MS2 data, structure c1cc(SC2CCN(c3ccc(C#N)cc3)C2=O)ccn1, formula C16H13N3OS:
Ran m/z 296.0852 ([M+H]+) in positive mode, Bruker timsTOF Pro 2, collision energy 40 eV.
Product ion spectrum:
|mz|height|
|---:|---:|
|67.042|6|
|68.050|2|
|78.034|6|
|79.042|8|
|80.050|4|
|111.014|79|
|112.022|100|
|129.045|5|
|157.077|3|
|185.073|5|
|296.086|5|
Ion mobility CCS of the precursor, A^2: 177.8
